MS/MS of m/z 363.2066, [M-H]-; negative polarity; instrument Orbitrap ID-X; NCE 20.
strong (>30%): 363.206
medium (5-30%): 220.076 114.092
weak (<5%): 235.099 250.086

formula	C23H28N2O2
name	2-ethyl-N-[2-(1H-indol-3-yl)-2-(4-methoxyphenyl)ethyl]butanamide
smiles	CCC(CC)C(=O)NCC(c1ccc(OC)cc1)c1c[nH]c2ccccc12
